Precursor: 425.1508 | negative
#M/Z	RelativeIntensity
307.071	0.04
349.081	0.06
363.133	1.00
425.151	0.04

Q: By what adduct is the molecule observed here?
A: [M-H]-
Q: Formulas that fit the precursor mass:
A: C14H29ClF2N2O8 (+0.1 ppm), C13H29F2N2O9P (+0.5 ppm), C20H36Cl2OS2 (-0.9 ppm), C23H23FN2O5 (-2.4 ppm), C15H24F2N4O8 (+4.4 ppm); 100 CHNOPSFCl formulas within 5 ppm
Q: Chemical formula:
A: C23H23FN2O5
Q: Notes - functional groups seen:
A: ester, amide, methoxy, benzene ring, indole, aryl fluoride
Q: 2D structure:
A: COc1ccc2c(c1)c(C(=O)Nc1cc(C(=O)OC(C)(C)C)ccc1F)cn2C(C)=O
Q: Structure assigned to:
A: CBP/p300-IN-1
Q: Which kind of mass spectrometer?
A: Orbitrap ID-X
Q: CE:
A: 20% (normalized)
